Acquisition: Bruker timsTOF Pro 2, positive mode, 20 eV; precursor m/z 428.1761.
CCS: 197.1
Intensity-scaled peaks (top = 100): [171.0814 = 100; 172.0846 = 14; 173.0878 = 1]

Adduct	[M+H]+
Candidate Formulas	C21H25N5O3S (+2.4 ppm), C27H26NO2P (-3.0 ppm), C13H30ClN9OS2 (-3.5 ppm); 146 CHNOPSFCl formulas within 10 ppm
Formula	C21H25N5O3S
Fragments	171.0814 C12H11O+
Groups	amide, methoxy, thioether, benzene ring
Smiles	COc1ccc2cc(CN(C)C(=O)CSc3nnnn3CC3CCCO3)ccc2c1
